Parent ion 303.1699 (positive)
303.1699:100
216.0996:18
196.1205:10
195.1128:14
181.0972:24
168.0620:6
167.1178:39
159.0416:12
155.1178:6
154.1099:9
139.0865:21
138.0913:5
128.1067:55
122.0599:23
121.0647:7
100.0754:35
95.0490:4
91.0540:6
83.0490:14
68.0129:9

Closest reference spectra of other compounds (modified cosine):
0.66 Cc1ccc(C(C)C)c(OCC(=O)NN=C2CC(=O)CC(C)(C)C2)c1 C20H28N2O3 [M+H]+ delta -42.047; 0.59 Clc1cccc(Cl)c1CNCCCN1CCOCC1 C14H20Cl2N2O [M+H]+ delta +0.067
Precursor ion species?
[M+H]+
Formula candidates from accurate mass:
C17H22N2O3 (-1.4 ppm), C12H22F4N2O2 (+2.9 ppm), C10H19FN8O2 (+3.7 ppm), C12H25F3N2OS (-4.5 ppm); 13 CHNOPSFCl formulas within 5 ppm
Neutral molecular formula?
C17H22N2O3
Formula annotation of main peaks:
181.0972 C9H13N2O2+; 167.1178 C9H15N2O+; 139.0865 C7H11N2O+; 122.0599 C7H8NO+; 83.0490 C5H7O+
Structural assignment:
Cc1ccccc1OCC(=O)NN=C1CC(=O)CC(C)(C)C1
MS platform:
Orbitrap ID-X
Which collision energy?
NCE 20/30/45/60 merged
